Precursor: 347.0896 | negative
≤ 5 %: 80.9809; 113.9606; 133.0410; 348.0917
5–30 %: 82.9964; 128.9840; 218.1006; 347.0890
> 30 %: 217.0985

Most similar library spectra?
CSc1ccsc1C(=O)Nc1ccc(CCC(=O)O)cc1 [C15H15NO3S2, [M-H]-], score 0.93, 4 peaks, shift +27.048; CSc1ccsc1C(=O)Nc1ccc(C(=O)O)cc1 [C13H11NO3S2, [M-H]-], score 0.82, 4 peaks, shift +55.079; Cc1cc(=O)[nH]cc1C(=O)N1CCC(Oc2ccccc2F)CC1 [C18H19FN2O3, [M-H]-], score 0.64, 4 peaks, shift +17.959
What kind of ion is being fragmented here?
[M-H]-
Best-fit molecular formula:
C17H20N2O2S2
What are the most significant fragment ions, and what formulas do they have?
217.0985 C12H13N2O2-, 128.9840 C5H5S2-, 82.9964 C4H3S-
Which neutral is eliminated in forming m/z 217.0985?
C5H6S2
Q: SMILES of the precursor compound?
c1ccc(NC(=O)c2sccc2SC)cc1NC(=O)C(C)(C)C
Identify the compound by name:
N-[3-(2,2-dimethylpropanamido)phenyl]-3-(methylsulfanyl)thiophene-2-carboxamide
Which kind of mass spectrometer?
Bruker timsTOF Pro 2
Which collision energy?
stepped 20/40/60 eV
Collision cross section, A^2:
196.0
